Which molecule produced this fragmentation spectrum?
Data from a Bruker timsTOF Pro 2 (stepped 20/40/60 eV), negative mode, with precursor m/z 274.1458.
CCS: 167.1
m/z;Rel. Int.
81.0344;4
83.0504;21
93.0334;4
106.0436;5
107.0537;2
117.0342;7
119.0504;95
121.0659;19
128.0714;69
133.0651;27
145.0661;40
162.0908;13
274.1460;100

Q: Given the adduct [M-H]-, what is the neutral mass? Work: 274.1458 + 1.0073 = 275.1531 Da.
11 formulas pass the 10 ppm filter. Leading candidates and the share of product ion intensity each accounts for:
C9H21N7OS +0.9 ppm, 85%
C16H21NO3 +3.4 ppm, 99%
C9H18FN7O2 +9.0 ppm, 97%
C16H21NO3 was retained as the molecular formula: +3.4 ppm, RDBE 7, best fragment agreement.
Fragment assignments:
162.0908 C10H12NO-, loss of C6H8O2
145.0661 C10H9O-, loss of C6H11NO2
133.0651 C9H9O-, loss of C7H11NO2
128.0714 C6H10NO2-, loss of C10H10O
121.0659 C8H9O-, loss of C8H11NO2
119.0504 C8H7O-, loss of C8H13NO2
83.0504 C5H7O-, loss of C11H13NO2
Substructure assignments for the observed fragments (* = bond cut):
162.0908 *NC(C)C1COc2ccccc21
145.0661 *C(C)C1COc2ccccc21
133.0651 *C(*)C1COc2ccccc21
128.0714 *NC(=O)C1(O)CCCC1
Match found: C16H21NO3 / C1Oc2ccccc2C1C(C)NC(=O)C1(O)CCCC1
